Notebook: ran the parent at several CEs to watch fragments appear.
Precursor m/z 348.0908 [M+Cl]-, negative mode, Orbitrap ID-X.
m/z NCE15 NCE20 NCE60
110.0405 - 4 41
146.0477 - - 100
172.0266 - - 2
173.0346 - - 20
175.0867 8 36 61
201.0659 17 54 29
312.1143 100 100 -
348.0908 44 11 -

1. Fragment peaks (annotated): 312.1143 C17H15FN3O2-; 201.0659 C11H9N2O2-; 110.0405 C6H5FN-
2. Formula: C17H16FN3O2
3. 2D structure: CCN1C(=O)Cc2cc(NC(=O)Nc3ccc(F)cc3)ccc21
